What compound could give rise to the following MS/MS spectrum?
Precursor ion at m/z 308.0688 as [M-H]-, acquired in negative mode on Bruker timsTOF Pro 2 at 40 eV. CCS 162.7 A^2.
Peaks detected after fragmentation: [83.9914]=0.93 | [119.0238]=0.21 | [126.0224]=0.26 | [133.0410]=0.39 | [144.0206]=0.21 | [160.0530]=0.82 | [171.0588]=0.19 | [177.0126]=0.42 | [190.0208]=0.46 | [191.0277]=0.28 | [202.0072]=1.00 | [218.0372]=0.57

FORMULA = C11H14F3N3O2S
GROUPS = amide, tertiary amine, morpholine, thiazole, trifluoromethyl
SMILES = O=C(NCc1nccs1)C1COCCN1CC(F)(F)F
